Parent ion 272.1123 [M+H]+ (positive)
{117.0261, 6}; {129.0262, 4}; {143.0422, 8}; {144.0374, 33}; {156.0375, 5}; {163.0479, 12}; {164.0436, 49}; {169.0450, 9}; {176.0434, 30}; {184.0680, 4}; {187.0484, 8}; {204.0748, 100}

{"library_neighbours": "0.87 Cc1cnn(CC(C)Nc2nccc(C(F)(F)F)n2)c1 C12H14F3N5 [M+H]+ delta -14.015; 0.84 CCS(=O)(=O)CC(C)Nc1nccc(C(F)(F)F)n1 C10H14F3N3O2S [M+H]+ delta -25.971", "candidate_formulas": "C10H19F2NO3S (-1.3 ppm), C11H12F3N5 (+2.0 ppm), C13H18FNO2S (+2.9 ppm), C13H21NOS2 (-5.3 ppm), C8H19ClFN5S (+6.1 ppm); 19 CHNOPSFCl formulas within 10 ppm", "formula": "C11H12F3N5", "fragments": "204.0748 C8H9F3N3+, 187.0484 C8H6F3N2+, 184.0680 C8H8F2N3+, 176.0434 C6H5F3N3+, 169.0450 C7H5F2N3+, 164.0436 C5H5F3N3+, 156.0375 C6H4F2N3+, 144.0374 C5H4F2N3+", "smiles": "CC(Cn1cccn1)Nc1nccc(C(F)(F)F)n1", "instrument": "Bruker timsTOF Pro 2", "collision_energy": "40 eV", "ccs": "149.4"}
